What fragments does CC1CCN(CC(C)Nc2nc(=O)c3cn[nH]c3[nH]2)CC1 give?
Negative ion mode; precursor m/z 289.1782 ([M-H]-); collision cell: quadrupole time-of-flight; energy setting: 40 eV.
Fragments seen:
106.0292/0.03,133.0156/0.27,150.0427/0.75,176.0578/0.07,180.1503/1.00,181.1487/0.02,289.1795/0.10
